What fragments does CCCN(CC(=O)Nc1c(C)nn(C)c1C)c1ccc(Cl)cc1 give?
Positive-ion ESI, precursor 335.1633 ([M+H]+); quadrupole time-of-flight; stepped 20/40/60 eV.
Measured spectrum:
-----
[109.077,7] = C6H9N2+
[126.104,7] = C6H12N3+
[138.103,23] = C7H12N3+
[140.027,54] = C7H7ClN+
[152.083,7]
[154.043,14] = C8H9ClN+
[182.074,78] = C10H13ClN+
[335.164,100] = C17H24ClN4O+
-----
CCS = 184.2
